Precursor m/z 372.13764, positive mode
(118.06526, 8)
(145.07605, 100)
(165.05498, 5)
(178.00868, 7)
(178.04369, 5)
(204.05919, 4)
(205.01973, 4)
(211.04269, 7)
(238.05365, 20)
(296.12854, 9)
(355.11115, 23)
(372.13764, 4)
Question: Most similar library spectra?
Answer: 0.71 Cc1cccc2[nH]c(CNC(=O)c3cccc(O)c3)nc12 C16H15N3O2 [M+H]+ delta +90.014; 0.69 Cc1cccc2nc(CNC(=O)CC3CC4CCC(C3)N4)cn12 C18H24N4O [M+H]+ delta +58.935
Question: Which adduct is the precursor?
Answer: [M+H]+
Question: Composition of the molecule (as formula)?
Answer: C19H21N3O3S
Question: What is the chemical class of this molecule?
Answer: Benzenoids > Phenol ethers > Anisoles
Question: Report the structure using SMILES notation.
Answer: COc1cc(C2CC(c3ccccc3)=NN2C(N)=S)cc(OC)c1OC
Question: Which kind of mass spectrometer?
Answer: Orbitrap ID-X
Question: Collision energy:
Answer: stepped or merged NCE 20/30/60
